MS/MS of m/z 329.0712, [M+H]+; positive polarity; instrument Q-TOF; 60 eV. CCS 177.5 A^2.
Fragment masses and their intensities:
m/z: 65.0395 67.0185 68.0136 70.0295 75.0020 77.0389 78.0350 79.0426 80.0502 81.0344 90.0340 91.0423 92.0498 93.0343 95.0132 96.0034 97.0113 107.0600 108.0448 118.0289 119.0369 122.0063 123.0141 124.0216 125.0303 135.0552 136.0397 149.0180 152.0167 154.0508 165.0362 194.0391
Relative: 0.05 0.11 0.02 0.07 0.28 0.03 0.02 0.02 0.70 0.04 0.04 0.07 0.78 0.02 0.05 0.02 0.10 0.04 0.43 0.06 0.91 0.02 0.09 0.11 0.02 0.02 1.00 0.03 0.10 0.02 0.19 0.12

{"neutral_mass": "328.0630", "precursor_ion": "C15H13N4O3S+", "fragments": "194.0391 C8H8N3OS+, 136.0397 C7H6NO2+, 118.0289 C7H4NO+, 108.0448 C6H6NO+, 92.0498 C6H6N+, 91.0423 C6H5N+, 80.0502 C5H6N+, 67.0185 C4H3O+", "formula": "C15H12N4O3S", "groups": "amide, pyridine, furan", "smiles": "c1(C(=O)Nc2nnc(C=Cc3ccco3)s2)c[nH]c(C)cc1=O"}
